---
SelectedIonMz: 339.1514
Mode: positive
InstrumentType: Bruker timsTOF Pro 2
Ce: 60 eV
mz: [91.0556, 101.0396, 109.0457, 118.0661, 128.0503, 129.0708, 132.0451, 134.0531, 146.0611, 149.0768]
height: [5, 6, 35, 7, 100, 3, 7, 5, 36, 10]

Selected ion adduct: [M+H]+. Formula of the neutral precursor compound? C20H19FN2O2. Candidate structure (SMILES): O=C1Nc2ccccc2C1CC(=O)N1CCCC1c1ccc(F)cc1.
